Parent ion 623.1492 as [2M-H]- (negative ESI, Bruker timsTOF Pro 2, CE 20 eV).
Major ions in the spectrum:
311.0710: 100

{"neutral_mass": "312.0780", "formula": "C13H16N2O5S", "fragments": "311.0710 C13H15N2O5S-"}
